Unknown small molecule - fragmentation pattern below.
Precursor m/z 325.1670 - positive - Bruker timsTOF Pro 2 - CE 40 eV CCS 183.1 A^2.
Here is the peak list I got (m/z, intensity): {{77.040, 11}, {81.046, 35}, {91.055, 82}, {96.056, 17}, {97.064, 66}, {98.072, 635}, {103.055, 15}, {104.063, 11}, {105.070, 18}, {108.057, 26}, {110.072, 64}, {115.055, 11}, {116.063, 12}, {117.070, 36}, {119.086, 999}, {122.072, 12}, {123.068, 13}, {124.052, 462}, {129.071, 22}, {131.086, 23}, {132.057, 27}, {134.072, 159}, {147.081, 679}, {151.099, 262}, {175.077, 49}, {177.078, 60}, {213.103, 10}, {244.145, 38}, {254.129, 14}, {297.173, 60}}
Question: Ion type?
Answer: [M+H]+
Question: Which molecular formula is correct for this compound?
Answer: C18H20N4O2
Question: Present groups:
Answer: amide; nitrile; benzene ring; pyrazole
Question: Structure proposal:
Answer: Cc1cc(NC(=O)C2Cc3cc(C)c(C)cc3O2)n(CCC#N)n1
Question: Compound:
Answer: N-[1-(2-cyanoethyl)-3-methyl-1H-pyrazol-5-yl]-5,6-dimethyl-2,3-dihydro-1-benzofuran-2-carboxamide
